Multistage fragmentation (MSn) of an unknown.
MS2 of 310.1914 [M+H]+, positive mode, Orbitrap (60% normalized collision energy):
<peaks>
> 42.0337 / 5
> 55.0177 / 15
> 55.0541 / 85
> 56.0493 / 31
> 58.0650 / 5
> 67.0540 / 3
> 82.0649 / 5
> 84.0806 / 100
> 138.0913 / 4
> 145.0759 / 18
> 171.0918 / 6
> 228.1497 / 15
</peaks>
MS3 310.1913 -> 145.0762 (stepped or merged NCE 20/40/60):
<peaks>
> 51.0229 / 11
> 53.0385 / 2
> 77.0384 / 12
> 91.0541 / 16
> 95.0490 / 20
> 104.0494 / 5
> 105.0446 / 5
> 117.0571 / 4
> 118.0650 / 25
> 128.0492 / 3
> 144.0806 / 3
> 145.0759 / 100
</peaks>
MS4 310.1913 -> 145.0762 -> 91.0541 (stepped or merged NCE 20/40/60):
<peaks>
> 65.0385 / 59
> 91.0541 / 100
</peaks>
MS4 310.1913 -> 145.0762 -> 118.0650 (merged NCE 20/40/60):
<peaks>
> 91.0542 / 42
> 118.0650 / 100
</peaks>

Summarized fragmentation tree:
C19H24N3O+ -(C10H15NO)-> C9H9N2+ -(C2H2N2)-> C7H7+
C19H24N3O+ -(C10H15NO)-> C9H9N2+ -(CHN)-> C8H8N+
- Molecular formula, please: C19H23N3O
- Canonical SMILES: O=C(C1CCC1)N1CCC(c2cnn(-c3ccccc3)c2)CC1
- What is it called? 1-CYCLOBUTANECARBONYL-4-(1-PHENYL-1H-PYRAZOL-4-YL)PIPERIDINE
